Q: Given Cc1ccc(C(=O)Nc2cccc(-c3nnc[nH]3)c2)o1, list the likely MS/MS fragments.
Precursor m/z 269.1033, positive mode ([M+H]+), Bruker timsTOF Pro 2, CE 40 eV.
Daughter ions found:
Major	109.0289 [C6H5O2+]
Moderate	144.0560 [C8H6N3+], 159.0670 [C8H7N4+], 187.0623 [C9H7N4O+]
Minor	132.0560, 117.0451, 83.0492 [C5H7O+]
Ion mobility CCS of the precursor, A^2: 168.3
